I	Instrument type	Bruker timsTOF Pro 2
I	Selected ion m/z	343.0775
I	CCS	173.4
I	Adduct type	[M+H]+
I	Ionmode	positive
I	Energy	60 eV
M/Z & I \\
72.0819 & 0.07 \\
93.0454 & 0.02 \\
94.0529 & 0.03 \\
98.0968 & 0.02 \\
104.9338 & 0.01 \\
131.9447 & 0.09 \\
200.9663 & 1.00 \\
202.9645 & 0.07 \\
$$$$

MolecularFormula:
C13H19BrN4O2
Formula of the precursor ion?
C13H20BrN4O2+
Identify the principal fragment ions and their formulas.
200.9663 C6H6BrN2O+, 94.0529 C5H6N2+, 72.0819 C4H10N+
Proposed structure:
Cc1c(Br)c(C(=O)NC(C)C(=O)N2CCCC2)nn1C
What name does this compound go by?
4-bromo-1,5-dimethyl-N-[(2S)-1-oxo-1-(pyrrolidin-1-yl)propan-2-yl]-1H-pyrazole-3-carboxamide
